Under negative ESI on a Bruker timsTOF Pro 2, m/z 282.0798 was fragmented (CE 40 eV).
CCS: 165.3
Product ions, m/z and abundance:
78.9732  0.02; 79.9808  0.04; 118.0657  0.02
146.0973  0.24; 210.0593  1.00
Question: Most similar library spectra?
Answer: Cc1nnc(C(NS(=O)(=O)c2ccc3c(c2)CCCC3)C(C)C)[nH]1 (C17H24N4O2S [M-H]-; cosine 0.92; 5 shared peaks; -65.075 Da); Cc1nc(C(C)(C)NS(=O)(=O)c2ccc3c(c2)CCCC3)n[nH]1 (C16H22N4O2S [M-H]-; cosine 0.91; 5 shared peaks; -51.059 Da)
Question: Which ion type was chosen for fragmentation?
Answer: [M-H]-
Question: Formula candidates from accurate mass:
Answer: C13H17NO4S (-2.7 ppm), C9H13N7O2S (+6.8 ppm), C8H12F3N5O3 (-7.6 ppm), C15H19Cl2N (-8.4 ppm), C16H13NO4 (+9.2 ppm); 28 CHNOPSFCl formulas within 10 ppm
Question: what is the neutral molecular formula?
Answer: C13H17NO4S
Question: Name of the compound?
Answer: 3-(5,6,7,8-tetrahydronaphthalene-2-sulfonamido)propanoic acid
Question: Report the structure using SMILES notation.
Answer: C(=O)(O)CCNS(=O)(=O)c1ccc2c(c1)CCCC2
